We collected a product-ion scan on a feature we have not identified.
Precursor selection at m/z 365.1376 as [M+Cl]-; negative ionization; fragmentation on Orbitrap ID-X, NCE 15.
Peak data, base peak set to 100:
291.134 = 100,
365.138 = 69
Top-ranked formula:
C17H22N4O3
Structure, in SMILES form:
COCCOc1cc(CNC(=O)C2CCc3nc[nH]c3C2)ccn1
